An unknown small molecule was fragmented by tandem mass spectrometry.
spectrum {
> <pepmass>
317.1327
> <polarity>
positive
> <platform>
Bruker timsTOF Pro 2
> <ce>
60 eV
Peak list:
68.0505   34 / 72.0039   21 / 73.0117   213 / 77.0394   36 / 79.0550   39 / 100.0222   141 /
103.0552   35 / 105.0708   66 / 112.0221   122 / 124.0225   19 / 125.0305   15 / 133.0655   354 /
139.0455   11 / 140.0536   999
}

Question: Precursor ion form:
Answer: [M+H]+
Question: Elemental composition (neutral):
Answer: C17H20N2O2S
Question: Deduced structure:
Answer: Cc1csc(C(C)(C)NC(=O)Cc2ccc3c(c2)CCO3)n1
